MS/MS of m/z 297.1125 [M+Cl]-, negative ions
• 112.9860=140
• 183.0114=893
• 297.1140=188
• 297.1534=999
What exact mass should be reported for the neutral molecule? 262.1430
Possible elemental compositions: C13H18N4O2 (+0.5 ppm), C13H26OS2 (+2.3 ppm), C8H19ClN8 (+3.7 ppm), C10H19FN4O3 (-3.9 ppm)
Which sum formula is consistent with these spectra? C13H18N4O2
Instrument: Orbitrap ID-X
Collision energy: NCE 15/20/60 merged
